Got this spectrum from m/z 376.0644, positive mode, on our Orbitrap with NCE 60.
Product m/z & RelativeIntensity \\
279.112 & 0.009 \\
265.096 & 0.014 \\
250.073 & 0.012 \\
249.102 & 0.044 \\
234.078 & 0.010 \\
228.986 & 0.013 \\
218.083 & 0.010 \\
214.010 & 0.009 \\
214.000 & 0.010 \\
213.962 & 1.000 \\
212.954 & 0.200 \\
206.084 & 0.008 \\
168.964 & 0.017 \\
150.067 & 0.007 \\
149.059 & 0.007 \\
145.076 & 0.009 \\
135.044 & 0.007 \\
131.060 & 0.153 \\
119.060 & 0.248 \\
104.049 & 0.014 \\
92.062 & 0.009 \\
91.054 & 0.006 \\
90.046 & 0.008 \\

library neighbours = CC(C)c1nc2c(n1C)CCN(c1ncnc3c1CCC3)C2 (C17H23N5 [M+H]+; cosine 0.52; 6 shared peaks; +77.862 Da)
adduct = [M+H]+
formula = C17H18BrN3O2
fragments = 212.954 C8H6BrO2+, 131.060 C8H7N2+, 119.060 C7H7N2+
smiles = COc1cc(Br)cc(CNCc2nc3ccccc3[nH]2)c1OC
